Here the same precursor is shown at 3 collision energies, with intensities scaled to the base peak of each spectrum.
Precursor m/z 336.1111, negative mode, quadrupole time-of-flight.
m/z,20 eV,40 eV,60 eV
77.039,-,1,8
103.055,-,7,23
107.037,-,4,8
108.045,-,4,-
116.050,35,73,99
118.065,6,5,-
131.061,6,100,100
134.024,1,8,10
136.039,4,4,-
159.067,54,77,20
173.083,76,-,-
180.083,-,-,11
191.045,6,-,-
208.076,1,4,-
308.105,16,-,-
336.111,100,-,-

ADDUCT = [M-H]-
FORMULA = C17H15N5O3
SMILES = Cc1ccccc1-c1nnn(CC(=O)Nc2ccc3c(c2)OCO3)n1
